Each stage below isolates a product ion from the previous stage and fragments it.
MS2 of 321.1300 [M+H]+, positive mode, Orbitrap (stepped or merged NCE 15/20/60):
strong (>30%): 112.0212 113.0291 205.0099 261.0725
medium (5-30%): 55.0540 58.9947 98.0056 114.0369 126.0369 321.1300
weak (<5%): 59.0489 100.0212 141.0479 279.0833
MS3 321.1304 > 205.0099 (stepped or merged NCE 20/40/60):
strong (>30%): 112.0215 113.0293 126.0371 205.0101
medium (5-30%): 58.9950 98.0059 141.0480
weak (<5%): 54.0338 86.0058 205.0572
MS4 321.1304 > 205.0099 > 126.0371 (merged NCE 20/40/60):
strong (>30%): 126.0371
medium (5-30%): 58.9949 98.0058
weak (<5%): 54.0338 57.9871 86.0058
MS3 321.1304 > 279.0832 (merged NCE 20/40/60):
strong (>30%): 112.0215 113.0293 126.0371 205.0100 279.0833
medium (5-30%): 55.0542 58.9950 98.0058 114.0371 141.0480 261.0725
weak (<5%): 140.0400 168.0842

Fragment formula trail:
C13H25N2O3S2+ -(C7H16O)-> C6H9N2O2S2+ -(HNO2S)-> C6H8NS+
C13H25N2O3S2+ -(C3H6)-> C10H19N2O3S2+
Q: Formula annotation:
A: C13H24N2O3S2
Q: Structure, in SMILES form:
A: CC(C)OC(C)(C)CS(=O)(=O)NCC(C)c1nccs1
